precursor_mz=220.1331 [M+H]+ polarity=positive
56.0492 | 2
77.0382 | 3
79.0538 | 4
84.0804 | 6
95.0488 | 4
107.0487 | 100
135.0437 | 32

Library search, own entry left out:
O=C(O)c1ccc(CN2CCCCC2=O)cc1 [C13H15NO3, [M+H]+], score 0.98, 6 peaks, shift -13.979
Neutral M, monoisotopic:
219.1259
Determine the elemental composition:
C13H17NO2
For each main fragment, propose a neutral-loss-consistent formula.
135.0437 C8H7O2+; 107.0487 C7H7O+; 95.0488 C6H7O+; 84.0804 C5H10N+; 79.0538 C6H7+
Key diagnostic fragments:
84.0804 = tetrahydropyridinium (piperidine type), 77.0382 = phenyl
Anyone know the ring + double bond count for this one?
6
Report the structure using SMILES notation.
O=C(O)c1ccc(CN2CCCCC2)cc1
Instrument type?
Orbitrap ID-X
CE:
NCE 60
